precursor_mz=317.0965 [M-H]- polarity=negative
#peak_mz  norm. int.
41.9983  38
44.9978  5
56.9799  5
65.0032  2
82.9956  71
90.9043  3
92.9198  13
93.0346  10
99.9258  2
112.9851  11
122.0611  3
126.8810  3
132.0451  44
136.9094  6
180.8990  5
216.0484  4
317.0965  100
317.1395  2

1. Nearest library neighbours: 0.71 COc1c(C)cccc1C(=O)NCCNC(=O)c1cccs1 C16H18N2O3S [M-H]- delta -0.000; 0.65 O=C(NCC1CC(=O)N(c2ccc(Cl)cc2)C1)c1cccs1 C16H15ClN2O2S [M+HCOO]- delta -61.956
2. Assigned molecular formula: C16H18N2O3S
3. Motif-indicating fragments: 41.9983 = cyanate
4. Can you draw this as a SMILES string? COCCNC(=O)Cc1ccc(NC(=O)c2ccsc2)cc1
5. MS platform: Orbitrap ID-X, MSn scans merged into one pseudo-MS2
6. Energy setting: NCE 20/40/45/60 merged
